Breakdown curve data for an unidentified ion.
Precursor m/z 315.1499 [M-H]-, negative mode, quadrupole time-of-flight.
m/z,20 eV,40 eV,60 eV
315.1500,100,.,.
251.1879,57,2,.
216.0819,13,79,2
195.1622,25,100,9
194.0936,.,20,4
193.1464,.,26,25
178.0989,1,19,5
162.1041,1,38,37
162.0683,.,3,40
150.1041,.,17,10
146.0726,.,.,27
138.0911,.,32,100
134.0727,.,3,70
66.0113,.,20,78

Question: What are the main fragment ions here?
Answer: 216.0819 C8H14N3O2S-, 66.0113 C2N3-
Question: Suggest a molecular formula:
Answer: C13H24N4O3S
Question: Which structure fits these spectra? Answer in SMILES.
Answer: CC(C)CNC(=O)C(C)S(=O)(=O)c1nc(C(C)(C)C)n[nH]1
